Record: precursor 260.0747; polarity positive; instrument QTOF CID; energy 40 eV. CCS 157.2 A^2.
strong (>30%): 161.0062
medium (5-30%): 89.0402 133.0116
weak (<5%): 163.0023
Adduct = [M+H-NH3]+
Neutral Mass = 276.0932
Precursor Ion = C14H14NO2S+
Fragments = 161.0062 C9H5OS+; 133.0116 C8H5S+
Formula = C14H16N2O2S
Rdbe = 8
Groups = amide; benzene ring; thiophene
Smiles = CC(C)(CNC(=O)c1cc2ccccc2s1)C(N)=O
